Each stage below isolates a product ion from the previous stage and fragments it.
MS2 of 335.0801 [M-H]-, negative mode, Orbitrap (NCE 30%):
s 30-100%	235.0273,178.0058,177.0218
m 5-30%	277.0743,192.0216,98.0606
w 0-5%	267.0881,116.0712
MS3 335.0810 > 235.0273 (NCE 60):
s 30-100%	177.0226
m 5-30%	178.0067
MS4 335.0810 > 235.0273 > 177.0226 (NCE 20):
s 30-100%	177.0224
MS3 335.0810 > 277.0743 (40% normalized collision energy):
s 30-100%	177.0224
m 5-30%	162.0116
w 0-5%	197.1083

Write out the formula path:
C16H16ClN2O4- -(C5H8O2)-> C11H8ClN2O2- -(C2H2O2)-> C9H6ClN2-
C16H16ClN2O4- -(C2H2O2)-> C14H14ClN2O2-
Q: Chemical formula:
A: C16H17ClN2O4
Q: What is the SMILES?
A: O=C(O)CCCCNC(=O)COc1ccc(Cl)c2cccnc12
